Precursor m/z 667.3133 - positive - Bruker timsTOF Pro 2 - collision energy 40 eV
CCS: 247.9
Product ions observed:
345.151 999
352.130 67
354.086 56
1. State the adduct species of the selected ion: [2M+Na]+
2. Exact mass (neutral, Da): 322.1617
3. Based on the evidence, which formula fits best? C13H21F3N4O2
4. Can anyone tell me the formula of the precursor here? C26H42F6N8NaO4+
